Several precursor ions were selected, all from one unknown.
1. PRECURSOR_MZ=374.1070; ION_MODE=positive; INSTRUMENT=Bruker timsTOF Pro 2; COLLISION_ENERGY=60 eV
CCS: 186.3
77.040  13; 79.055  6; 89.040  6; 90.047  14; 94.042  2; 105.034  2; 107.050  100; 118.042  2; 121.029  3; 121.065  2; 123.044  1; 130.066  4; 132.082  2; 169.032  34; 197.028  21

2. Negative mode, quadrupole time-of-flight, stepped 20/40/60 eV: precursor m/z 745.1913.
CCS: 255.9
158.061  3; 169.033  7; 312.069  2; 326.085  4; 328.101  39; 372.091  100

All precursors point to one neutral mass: 373.0997 from 374.1070 as [M+H]+, 373.0993 from 745.1913 as [2M-H]-.
- Candidate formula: C19H19NO5S
- Formula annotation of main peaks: from the [M+H]+ precursor, 197.028 C9H9O3S+; 169.032 C8H9O2S+; 90.047 C7H6+; 89.040 C7H5+; 77.040 C6H5+
- Top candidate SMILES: Cc1ccc(S(C)(=O)=O)cc1C(=O)N1Cc2ccccc2CC1C(=O)O
